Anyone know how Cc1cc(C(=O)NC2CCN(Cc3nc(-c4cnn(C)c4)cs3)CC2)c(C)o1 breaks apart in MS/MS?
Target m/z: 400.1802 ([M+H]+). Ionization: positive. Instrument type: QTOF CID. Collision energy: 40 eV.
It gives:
123.0448 1.00 C7H7O2+, 192.1025 0.22 C11H14NO2+, 178.0441 0.19 C8H8N3S+, 235.1441 0.12 C13H19N2O2+, 138.0255 0.08 C6H6N2S+
Collision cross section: 200.1
